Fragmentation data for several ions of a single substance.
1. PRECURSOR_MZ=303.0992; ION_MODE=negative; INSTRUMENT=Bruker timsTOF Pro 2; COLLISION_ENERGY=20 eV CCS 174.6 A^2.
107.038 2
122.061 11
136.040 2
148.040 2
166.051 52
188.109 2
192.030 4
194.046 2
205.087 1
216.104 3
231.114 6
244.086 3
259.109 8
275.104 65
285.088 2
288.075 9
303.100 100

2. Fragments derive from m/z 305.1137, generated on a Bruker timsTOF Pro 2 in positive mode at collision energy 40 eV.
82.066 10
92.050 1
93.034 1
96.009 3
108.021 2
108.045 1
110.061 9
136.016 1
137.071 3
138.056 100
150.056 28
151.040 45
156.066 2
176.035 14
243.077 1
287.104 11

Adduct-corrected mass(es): 304.1065 from 303.0992 as [M-H]-; 304.1064 from 305.1137 as [M+H]+.
1. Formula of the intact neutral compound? C15H16N2O5
2. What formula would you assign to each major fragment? from the [M-H]- precursor, 288.075 C14H12N2O5-, 275.104 C14H15N2O4-, 259.109 C14H15N2O3-, 166.051 C8H8NO3-, 122.061 C7H8NO-
3. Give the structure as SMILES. COc1cc(NC(=O)c2ncoc2C(C)C)ccc1C(=O)O
